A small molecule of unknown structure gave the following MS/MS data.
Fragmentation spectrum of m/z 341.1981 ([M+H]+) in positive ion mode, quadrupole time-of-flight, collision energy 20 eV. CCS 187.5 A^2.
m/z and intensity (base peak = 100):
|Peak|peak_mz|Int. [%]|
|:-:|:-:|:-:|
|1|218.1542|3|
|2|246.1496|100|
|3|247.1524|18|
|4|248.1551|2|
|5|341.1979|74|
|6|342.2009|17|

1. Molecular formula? C19H24N4O2
2. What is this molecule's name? 1-[2-(4-methylphenoxy)ethyl]-N-(pyrimidin-2-yl)piperidine-4-carboxamide
3. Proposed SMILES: Cc1ccc(OCCN2CCC(C(=O)Nc3ncccn3)CC2)cc1
